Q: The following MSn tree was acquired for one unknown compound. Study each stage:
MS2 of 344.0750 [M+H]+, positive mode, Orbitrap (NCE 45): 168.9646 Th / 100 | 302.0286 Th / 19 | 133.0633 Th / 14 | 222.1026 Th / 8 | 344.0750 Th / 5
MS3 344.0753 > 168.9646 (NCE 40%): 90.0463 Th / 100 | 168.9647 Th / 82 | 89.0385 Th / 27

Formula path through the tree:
C17H19BrN3+ -(C10H13N3)-> C7H6Br+
FORMULA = C17H18BrN3
SMILES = CCCn1c(CNc2ccc(Br)cc2)nc2ccccc21
